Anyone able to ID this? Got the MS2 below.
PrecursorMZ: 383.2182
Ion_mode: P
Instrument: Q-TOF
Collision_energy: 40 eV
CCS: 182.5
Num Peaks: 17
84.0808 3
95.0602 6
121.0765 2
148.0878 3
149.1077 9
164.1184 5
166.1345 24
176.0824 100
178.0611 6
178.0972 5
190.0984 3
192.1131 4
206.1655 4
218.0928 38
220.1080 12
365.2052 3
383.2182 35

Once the [M+H]+ adduct is accounted for, M = 383.2182 - 1.0073 = 382.2109 Da.
Mass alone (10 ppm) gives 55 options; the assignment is C20H26N6O2, error -2.1 ppm, RDBE 11.
Fragment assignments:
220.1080 C11H14N3O2+, loss of C9H13N3
218.0928 C11H12N3O2+, loss of C9H15N3
178.0972 C9H12N3O+, loss of C11H15N3O
176.0824 C9H10N3O+, loss of C11H17N3O
166.1345 C9H16N3+, loss of C11H11N3O2
149.1077 C9H13N2+, loss of C11H14N4O2
95.0602 C5H7N2+, loss of C15H20N4O2
Here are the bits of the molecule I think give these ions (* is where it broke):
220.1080 *C(=O)CCc1c(C)nc2cc(O)nn2c1C
218.0928 *C(=O)CCc1c(C)nc2cc(O)nn2c1C
178.0972 *Cc1c(C)nc2cc(O)nn2c1C
176.0824 *Cc1c(C)nc2cc(O)nn2c1C
The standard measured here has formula C20H26N6O2 and structure Cc1nc2cc(O)nn2c(C)c1CCC(=O)N1CCCC(c2cnn(C)c2)C1.
